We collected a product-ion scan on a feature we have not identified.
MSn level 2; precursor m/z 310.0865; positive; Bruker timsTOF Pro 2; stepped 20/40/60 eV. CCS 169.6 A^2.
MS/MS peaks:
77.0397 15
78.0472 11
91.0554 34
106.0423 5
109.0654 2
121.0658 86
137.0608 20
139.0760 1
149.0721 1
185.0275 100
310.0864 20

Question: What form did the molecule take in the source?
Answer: [M+H]+
Question: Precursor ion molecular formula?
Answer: C13H16N3O4S+
Question: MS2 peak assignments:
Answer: 185.0275 C8H9O3S+; 121.0658 C8H9O+; 91.0554 C7H7+; 78.0472 C6H6+; 77.0397 C6H5+
Question: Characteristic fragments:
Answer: 77.0397 = phenyl
Question: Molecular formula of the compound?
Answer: C13H15N3O4S
Question: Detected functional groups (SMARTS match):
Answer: methoxy; sulfonamide; benzene ring
Question: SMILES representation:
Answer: COc1ccc(S(=O)(=O)Nc2nnc(C3CC3)o2)c(C)c1
